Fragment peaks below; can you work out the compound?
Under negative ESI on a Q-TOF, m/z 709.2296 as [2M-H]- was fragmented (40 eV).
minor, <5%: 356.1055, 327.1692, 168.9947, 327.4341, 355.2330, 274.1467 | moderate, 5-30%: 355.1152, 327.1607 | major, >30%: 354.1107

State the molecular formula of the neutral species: C17H22ClNO5
What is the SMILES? O=C(O)CC1(NCc2cc(Cl)c3c(c2)OCCCO3)CCOCC1
